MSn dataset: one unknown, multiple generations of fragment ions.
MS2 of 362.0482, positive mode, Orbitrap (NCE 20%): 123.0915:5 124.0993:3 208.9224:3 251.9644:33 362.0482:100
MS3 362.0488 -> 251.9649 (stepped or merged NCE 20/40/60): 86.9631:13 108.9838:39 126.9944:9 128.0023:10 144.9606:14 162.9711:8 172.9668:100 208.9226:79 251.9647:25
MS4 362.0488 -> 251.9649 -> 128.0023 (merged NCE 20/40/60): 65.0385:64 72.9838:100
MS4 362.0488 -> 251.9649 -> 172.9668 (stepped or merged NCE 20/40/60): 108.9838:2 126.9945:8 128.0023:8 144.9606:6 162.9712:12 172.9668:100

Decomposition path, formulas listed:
C14H18Cl2N3O2S+ -(C6H10N2)-> C8H8Cl2NO2S+
Question: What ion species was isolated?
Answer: [M+H]+
Question: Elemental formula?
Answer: C14H17Cl2N3O2S
Question: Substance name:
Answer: 2,5-dichloro-N-[(1-ethyl-5-methyl-1H-pyrazol-4-yl)methyl]-N-methylbenzenesulfonamide
Question: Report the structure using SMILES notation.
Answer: CCn1ncc(CN(C)S(=O)(=O)c2cc(Cl)ccc2Cl)c1C
